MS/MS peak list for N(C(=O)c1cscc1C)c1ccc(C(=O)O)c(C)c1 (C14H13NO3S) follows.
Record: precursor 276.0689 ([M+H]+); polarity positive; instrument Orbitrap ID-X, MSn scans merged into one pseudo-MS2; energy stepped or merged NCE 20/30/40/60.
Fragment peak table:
mz,intensity,formula
44.9793,26,
53.0385,27,
55.0542,7,
65.0385,4,
68.9792,5,
97.0105,28,C5H5S+
99.0262,25,C5H7S+
122.0599,3,C7H8NO+
125.0054,100,C6H5OS+
134.0600,6,C8H8NO+
178.0499,6,C9H8NO3+
276.0689,24,C14H14NO3S+
